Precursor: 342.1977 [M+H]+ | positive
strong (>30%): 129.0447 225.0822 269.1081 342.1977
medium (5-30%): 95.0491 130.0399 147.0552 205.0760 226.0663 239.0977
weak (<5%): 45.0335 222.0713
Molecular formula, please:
C20H24FN3O
Precursor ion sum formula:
C20H25FN3O+
Peak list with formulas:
269.1081 C16H14FN2O+, 225.0822 C14H10FN2+, 129.0447 C8H5N2+
Which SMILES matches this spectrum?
Fc1cccc(C2Nc3ccccc3C(=O)N2CCN(CC)CC)c1
Which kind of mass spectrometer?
Orbitrap ID-X, MSn scans merged into one pseudo-MS2
CE:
stepped or merged NCE 20/30/40/60
